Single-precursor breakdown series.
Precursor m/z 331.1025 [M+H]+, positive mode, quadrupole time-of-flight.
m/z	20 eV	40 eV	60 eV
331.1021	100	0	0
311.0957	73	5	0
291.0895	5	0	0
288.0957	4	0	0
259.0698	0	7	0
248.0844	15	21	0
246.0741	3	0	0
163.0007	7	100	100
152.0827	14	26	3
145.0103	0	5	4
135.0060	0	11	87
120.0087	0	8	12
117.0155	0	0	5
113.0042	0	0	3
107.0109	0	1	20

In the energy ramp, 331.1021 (C13H14F3N4O3+) starts as the base peak and 163.0007 (C6H2F3O2+) ends as it.
fragments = 311.0957 C13H13F2N4O3+; 163.0007 C6H2F3O2+; 135.0060 C5H2F3O+; 107.0109 C4H2F3+
formula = C13H13F3N4O3
name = 5-{1-[2-(trifluoromethyl)furan-3-carbonyl]piperidin-3-yl}-1,3,4-oxadiazol-2-amine
smiles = c1(C(=O)N2CCCC(c3nnc(N)o3)C2)ccoc1C(F)(F)F
